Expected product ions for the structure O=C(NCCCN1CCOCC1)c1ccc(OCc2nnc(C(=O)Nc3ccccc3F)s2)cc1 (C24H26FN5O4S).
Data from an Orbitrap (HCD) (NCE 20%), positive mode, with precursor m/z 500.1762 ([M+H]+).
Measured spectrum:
Peak m/z     intensity    label
304.166      48
413.108      225          C20H18FN4O3S+
500.176      1000         C24H27FN5O4S+
